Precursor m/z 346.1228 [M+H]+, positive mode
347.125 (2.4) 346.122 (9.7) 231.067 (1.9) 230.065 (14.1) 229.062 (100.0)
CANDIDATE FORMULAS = C17H19N3O3S (+2.4 ppm), C11H20N7O2PS (+5.3 ppm), C17H16FN3O4 (+8.8 ppm); 72 CHNOPSFCl formulas within 10 ppm
FORMULA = C17H19N3O3S
GROUPS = carboxylic acid, amide, thioether, benzene ring, pyrazole
SMILES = Cc1c(C(=O)O)cnn1-c1ccc(C(=O)N2CCSC(C)C2)cc1
INSTRUMENT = Bruker timsTOF Pro 2
COLLISION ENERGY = 20 eV
CCS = 188.6
